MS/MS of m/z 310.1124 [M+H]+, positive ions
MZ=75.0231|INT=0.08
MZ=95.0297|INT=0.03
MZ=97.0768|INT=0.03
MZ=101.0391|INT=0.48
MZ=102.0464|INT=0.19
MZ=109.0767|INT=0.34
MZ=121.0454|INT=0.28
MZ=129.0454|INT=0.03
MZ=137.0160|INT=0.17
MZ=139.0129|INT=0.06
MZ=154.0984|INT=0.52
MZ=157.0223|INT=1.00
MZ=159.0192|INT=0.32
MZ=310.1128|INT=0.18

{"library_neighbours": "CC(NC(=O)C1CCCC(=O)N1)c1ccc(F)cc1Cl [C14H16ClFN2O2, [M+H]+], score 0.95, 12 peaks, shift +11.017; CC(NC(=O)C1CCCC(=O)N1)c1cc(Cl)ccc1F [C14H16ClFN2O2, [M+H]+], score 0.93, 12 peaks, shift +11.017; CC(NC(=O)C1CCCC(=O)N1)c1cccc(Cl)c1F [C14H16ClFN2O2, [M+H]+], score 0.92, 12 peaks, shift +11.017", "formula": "C15H17ClFN3O", "smiles": "Cc1cc(C)n(CC(=O)NC(C)c2ccc(F)cc2Cl)n1", "instrument": "Bruker timsTOF Pro 2", "collision_energy": "stepped 20/40/60 eV", "ccs": "173.6"}
